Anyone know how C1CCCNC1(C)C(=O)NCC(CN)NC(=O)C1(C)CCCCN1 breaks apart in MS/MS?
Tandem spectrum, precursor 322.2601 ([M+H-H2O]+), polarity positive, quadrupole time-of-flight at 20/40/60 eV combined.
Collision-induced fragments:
70.065 : 5, 80.050 : 4
98.097 : 100, 128.081 : 9
225.171 : 71, 322.264 : 18
